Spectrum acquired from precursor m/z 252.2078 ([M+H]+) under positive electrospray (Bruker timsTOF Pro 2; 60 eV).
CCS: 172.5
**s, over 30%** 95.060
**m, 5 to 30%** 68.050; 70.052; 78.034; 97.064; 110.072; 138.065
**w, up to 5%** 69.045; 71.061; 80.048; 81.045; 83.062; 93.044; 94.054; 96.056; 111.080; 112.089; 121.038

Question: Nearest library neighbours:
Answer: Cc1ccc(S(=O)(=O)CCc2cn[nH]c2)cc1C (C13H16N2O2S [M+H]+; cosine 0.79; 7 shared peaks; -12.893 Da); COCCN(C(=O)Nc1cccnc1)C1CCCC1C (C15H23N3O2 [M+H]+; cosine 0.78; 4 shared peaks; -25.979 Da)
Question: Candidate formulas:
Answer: C11H26FN3O2 (-1.5 ppm), C14H25N3O (+3.0 ppm), C7H22FN9 (+9.2 ppm)
Question: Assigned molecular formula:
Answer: C14H25N3O
Question: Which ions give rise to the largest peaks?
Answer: 138.065 C6H8N3O+, 110.072 C5H8N3+, 95.060 C5H7N2+, 78.034 C5H4N+, 68.050 C4H6N+
Question: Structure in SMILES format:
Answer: CCCCC(CC)CC(=O)Nc1c(C)n[nH]c1C
